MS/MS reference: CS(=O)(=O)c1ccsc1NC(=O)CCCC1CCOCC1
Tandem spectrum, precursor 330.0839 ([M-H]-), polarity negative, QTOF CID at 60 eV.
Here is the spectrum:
mass/charge,Rel. Int. %,label
63.9628,13,O2S-
78.9862,41,CH3O2S-
84.9750,3,
94.9845,3,C4HNS-
95.9917,100,C4H2NS-
96.9995,68,C4H3NS-
111.9857,13,
123.9853,5,C5H2NOS-
152.0172,11,C7H6NOS-
159.9533,4,C4H2NO2S2-
174.9769,10,C5H5NO2S2-
218.1176,11,
Collision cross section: 174.2
